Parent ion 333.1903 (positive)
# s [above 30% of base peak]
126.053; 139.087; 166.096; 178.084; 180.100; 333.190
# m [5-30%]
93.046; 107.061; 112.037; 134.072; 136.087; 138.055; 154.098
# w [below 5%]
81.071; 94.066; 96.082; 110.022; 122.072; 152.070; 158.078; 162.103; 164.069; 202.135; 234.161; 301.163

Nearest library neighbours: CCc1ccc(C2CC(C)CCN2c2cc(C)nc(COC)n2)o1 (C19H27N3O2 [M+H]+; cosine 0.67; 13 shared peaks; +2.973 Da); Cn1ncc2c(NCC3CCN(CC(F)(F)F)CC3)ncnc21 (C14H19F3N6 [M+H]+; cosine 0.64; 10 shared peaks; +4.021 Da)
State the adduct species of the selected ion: [M+H]+
Formulas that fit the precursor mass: C12H24F4N4O2 (-1.6 ppm), C15H23F3N4O (+1.9 ppm), C9H25FN6O6 (+3.2 ppm), C14H25FN4O4 (-8.9 ppm); 28 CHNOPSFCl formulas within 10 ppm
Which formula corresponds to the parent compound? C15H23F3N4O
Q: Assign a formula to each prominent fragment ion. 180.100 C8H13F3N+, 178.084 C8H11F3N+, 166.096 C8H12N3O+, 154.098 C7H12N3O+, 139.087 C7H11N2O+, 136.087 C7H10N3+, 126.053 C4H7F3N+, 107.061 C6H7N2+
Translate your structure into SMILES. COCc1nc(C)cc(NCC2CCCN(CC(F)(F)F)C2)n1
Name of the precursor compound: 2-(methoxymethyl)-6-methyl-N-{[1-(2,2,2-trifluoroethyl)piperidin-3-yl]methyl}pyrimidin-4-amine
Which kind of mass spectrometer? Bruker timsTOF Pro 2
Collision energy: 40 eV
Collision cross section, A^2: 176.8
